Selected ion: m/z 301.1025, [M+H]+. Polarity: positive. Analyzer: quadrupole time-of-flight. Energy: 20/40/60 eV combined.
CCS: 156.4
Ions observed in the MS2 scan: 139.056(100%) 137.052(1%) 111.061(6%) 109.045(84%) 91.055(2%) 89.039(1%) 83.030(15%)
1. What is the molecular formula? C13H17FN2O3S
2. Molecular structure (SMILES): CCNC(=O)NC(=O)CSCc1cc(F)ccc1OC
